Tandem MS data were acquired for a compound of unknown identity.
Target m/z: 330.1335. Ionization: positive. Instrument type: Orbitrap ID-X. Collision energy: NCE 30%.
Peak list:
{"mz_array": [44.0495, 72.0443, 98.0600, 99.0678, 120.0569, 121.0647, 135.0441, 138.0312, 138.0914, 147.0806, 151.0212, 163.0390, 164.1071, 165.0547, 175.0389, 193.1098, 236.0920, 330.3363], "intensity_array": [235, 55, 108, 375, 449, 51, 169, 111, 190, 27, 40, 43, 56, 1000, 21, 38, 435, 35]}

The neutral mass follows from [M+H]+ as 330.1335 - 1.0073 = 329.1262 Da.
Mass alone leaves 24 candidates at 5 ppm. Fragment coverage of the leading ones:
C18H19NO5 -0.3 ppm, 99%
C16H21F2NO2S +0.4 ppm, 100%
C11H19N7O3S -2.4 ppm, 100%
C11H16FN7O4 +4.4 ppm, 100%
Fragment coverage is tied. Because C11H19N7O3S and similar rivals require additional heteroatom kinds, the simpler C18H19NO5 is chosen (-0.3 ppm; RDBE 10).
Consistent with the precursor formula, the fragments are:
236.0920 C12H14NO4+, loss of C6H6O
165.0547 C9H9O3+, loss of C9H11NO2
138.0914 C8H12NO+, loss of C10H8O4
138.0312 C7H6O3+, loss of C11H14NO2
135.0441 C8H7O2+, loss of C10H13NO3
120.0569 C8H8O+, loss of C10H12NO4
99.0678 C5H9NO+, loss of C13H11O4
98.0600 C5H8NO+, loss of C13H12O4
44.0495 C2H6N+, loss of C16H14O5
For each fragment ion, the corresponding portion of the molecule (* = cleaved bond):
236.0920 *CCNC(=O)C(C)Oc1ccc2c(c1)OCO2
165.0547 *C(C)Oc1ccc2c(c1)OCO2
138.0914 *NCCOc1ccccc1
138.0312 *Oc1ccc2c(c1)OCO2
Solution: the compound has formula C18H19NO5 and SMILES CC(Oc1ccc2c(c1)OCO2)C(=O)NCCOc1ccccc1.
Note: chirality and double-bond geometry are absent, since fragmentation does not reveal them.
